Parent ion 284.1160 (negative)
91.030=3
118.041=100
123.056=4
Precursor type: [M-H]-
neutral_monoisotopic_mass: 285.1226
Which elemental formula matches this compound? C14H15N5O2
Assign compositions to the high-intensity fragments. 123.056 C6H7N2O-; 118.041 C6H4N3-; 91.030 C5H3N2-
Molecular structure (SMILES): Cc1noc(C2OCCC2CNc2cccnc2C#N)n1
What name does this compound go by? 3-({[(2S,3S)-2-(3-methyl-1,2,4-oxadiazol-5-yl)oxolan-3-yl]methyl}amino)pyridine-2-carbonitrile
Instrument: Bruker timsTOF Pro 2
Collision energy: 40 eV
CCS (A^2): 169.4
